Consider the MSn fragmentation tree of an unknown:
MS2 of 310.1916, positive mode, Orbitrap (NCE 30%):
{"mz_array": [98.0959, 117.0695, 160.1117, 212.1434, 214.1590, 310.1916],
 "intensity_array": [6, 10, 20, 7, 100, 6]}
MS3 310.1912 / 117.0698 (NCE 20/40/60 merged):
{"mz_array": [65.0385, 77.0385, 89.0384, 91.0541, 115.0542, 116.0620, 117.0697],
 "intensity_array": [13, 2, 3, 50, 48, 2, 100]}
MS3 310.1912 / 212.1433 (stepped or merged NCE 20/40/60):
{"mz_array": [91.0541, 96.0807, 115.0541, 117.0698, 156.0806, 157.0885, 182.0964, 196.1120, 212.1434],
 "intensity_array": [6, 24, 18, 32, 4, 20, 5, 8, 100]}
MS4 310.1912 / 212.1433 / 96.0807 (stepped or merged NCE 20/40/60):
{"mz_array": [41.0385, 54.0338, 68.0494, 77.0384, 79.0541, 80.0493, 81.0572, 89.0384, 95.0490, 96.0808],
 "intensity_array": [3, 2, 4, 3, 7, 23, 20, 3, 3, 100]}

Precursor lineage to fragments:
C19H24N3O+, minus C10H15N3O gives C9H9+
C19H24N3O+, minus C4H6N2O gives C15H18N+, minus C9H8 gives C6H10N+
Adduct: [M+H]+
Formula: C19H23N3O
Smiles: c1cnc(OCC2CCCN(C3Cc4ccccc4C3)C2)nc1
